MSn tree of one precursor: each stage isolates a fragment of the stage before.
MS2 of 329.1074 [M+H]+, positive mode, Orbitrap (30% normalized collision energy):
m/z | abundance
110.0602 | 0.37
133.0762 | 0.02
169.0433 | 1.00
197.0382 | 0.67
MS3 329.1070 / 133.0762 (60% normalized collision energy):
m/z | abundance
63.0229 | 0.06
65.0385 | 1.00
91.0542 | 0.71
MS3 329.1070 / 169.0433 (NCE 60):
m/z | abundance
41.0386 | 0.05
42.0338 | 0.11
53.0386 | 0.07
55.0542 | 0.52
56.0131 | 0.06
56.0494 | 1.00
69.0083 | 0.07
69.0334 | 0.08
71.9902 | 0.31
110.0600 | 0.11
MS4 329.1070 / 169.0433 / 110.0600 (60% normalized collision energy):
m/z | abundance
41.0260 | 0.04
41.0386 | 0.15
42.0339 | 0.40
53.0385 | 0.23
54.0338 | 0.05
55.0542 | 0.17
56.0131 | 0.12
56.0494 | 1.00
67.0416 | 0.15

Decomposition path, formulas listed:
C16H17N4O2S+, minus C8H8N2O2S gives C8H9N2+
C16H17N4O2S+, minus C9H8N2O gives C7H9N2OS+, minus CHNS gives C6H8NO+
1. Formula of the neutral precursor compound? C16H16N4O2S
2. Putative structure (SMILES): Cc1ccc(-c2noc(CSc3nc(=O)c(C)c(C)[nH]3)n2)cc1
